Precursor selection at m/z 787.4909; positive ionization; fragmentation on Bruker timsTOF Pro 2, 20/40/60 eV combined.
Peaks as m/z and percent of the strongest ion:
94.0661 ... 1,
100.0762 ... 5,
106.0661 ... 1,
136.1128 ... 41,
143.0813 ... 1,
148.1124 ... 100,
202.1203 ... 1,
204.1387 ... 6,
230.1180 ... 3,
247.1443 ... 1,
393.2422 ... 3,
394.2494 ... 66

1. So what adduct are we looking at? [2M+H]+
2. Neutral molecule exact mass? 393.2416
3. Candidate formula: C24H31N3O2
4. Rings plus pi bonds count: 11
5. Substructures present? aniline nitrogen; urea; benzene ring; piperidine
6. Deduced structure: CCCNc1ccc(CNC(=O)N2CCCC3OC(c4ccccc4)CC32)cc1
